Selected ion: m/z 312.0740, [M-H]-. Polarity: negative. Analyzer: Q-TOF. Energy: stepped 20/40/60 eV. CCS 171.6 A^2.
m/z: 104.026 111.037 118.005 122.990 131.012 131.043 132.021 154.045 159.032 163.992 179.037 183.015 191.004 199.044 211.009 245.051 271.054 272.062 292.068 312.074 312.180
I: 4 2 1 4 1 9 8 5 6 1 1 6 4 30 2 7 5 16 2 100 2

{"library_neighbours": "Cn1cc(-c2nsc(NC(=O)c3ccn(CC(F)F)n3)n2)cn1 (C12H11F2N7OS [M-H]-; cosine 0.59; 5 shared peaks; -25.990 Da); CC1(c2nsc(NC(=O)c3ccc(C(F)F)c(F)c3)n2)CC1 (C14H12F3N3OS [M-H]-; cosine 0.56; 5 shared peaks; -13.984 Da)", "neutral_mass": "313.0809", "formula": "C12H13F2N5OS", "groups": "amide, pyrazole", "smiles": "Cn1ncc(C(=O)Nc2nc(C3(C)CC3)ns2)c1C(F)F", "name": "5-(difluoromethyl)-1-methyl-N-[3-(1-methylcyclopropyl)-1,2,4-thiadiazol-5-yl]-1H-pyrazole-4-carboxamide"}
